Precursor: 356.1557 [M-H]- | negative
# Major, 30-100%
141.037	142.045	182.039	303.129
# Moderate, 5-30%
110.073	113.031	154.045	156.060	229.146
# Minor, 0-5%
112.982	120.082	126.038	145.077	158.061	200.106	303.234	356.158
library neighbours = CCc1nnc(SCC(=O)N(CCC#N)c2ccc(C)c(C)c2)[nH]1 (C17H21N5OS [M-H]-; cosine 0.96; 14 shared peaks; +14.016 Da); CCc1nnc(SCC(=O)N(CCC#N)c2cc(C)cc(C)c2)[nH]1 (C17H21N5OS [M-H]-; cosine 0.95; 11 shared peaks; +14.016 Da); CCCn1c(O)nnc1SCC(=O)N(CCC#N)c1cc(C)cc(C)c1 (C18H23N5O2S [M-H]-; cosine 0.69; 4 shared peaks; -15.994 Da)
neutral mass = 357.1623
candidate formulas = C18H23N5OS (+1.8 ppm), C14H23N5O6 (-5.2 ppm), C12H28ClN5O3S (+7.9 ppm), C18H20FN5O2 (+8.0 ppm); 53 CHNOPSFCl formulas within 10 ppm
formula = C18H23N5OS
fragments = 303.129 C15H19N4OS-, 182.039 C7H8N3OS-, 142.045 C5H8N3S-
rdbe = 10
smiles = CCCc1nnc(SCC(=O)N(CCC#N)c2cc(C)cc(C)c2)[nH]1
instrument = Bruker timsTOF Pro 2
collision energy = 20/40/60 eV combined
ccs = 187.4
